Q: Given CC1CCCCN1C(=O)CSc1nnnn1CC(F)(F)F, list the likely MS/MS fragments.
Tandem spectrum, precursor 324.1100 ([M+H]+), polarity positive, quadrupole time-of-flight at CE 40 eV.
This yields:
Big peaks, > 30 %: 98.0968 [C6H12N+], 126.0919 [C7H12NO+], 130.0689 [C6H12NS+]
Mid-size peaks, 5–30 %: 69.0699 [C5H9+], 83.0859 [C6H11+], 132.0645, 172.0796 [C8H14NOS+]
Small peaks, ≤ 5 %: 76.0219 [C2H6NS+], 81.0700 [C6H9+], 87.0265, 88.0218 [C3H6NS+], 102.0376 [C4H8NS+]
Ion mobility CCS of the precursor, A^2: 167.3
